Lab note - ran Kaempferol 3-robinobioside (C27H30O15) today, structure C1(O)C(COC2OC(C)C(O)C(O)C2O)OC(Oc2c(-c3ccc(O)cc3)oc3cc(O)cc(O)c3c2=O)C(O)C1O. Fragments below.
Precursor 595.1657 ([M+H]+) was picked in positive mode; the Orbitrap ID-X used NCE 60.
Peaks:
mass/charge Intensity % Annotation
===================================
57.0332     3           C3H5O+
61.0280     3           C2H5O2+
71.0487     13          C4H7O+
85.0279     14          C4H5O2+
287.0551    100         C15H11O6+
